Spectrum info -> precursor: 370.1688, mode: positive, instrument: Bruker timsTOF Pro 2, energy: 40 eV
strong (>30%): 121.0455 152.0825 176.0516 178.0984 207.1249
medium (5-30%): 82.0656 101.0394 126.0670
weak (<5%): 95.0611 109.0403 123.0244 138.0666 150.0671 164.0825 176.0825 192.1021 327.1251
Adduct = [M+H]+
Neutral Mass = 369.1601
Precursor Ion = C19H21FN5O2+
Fragments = 327.1251 C17H16FN4O2+; 176.0516 C10H7FNO+; 82.0656 C5H8N+
Formula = C19H20FN5O2
Rdbe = 12
Groups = methoxy, tertiary amine, benzene ring, piperazine, pyrimidine, aryl fluoride
Smiles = c1(-c2cnc(CN3CCN(c4nccc(OC)n4)CC3)o2)ccc(F)cc1
